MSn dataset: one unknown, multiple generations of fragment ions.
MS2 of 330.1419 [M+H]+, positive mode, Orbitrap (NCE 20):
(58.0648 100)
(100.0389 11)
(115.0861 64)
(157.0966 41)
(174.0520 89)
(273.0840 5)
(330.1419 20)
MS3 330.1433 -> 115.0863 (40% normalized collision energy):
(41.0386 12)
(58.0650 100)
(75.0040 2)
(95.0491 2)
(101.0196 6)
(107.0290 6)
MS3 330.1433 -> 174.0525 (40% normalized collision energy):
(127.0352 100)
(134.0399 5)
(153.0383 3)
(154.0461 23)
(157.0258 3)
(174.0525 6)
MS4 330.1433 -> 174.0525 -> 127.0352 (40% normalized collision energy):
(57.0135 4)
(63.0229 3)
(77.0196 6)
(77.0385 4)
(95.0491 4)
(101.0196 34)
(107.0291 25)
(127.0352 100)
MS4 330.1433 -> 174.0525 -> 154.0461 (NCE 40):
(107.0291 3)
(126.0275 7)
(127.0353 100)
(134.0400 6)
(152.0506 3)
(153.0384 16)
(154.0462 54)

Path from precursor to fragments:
C15H19F3N3O2+ -(C10H8F3NO)-> C5H11N2O+
C15H19F3N3O2+ -(C7H12N2O2)-> C8H7F3N+ -(CH2FN)-> C7H5F2+
C15H19F3N3O2+ -(C7H12N2O2)-> C8H7F3N+ -(FH)-> C8H6F2N+
- What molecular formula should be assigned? C15H18F3N3O2
- Suggested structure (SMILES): NC(CC(=O)NCC(=O)NC1CC1)Cc1cc(F)c(F)cc1F
